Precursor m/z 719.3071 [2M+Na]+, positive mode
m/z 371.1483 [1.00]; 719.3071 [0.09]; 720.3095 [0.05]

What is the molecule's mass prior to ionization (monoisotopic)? 348.1586. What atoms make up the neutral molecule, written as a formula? C20H20N4O2. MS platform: Bruker timsTOF Pro 2. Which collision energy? 20 eV. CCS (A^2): 261.5.
